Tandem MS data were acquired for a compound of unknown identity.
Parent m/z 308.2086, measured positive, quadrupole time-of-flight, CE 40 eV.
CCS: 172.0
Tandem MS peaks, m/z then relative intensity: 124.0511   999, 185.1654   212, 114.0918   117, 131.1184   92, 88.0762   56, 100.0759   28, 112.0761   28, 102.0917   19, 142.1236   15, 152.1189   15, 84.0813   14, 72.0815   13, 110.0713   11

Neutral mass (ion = [M+H]+): 308.2086 - 1.0073 = 307.2013 Da.
Formula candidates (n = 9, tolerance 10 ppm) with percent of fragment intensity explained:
C15H25N5O2 +1.6 ppm, 100%
C10H26ClN9 +4.4 ppm, 97%
C13H24F3N5 +9.6 ppm, 99%
m/z 142.1236 fits C15H25N5O2 (as C8H16NO+) and rules out C13H24F3N5.
Best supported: C15H25N5O2, mass error +1.6 ppm, RDBE 6.
Identify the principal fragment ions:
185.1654 C10H21N2O+, loss of C5H5N3O
131.1184 C6H15N2O+, loss of C9H11N3O
124.0511 C5H6N3O+, loss of C10H20N2O
114.0918 C6H12NO+, loss of C9H14N4O
88.0762 C4H10NO+, loss of C11H16N4O
Fragmentation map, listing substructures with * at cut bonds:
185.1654 *N(CC1CC1)CC1CN(C)CCO1
131.1184 *N(*)CC1CN(C)CCO1
124.0511 *C(=O)c1cnn(C)c1N
114.0918 *CC1CN(C)CCO1
Candidate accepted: c1nn(C)c(N)c1C(=O)N(CC1CC1)CC1CN(C)CCO1, C15H25N5O2.
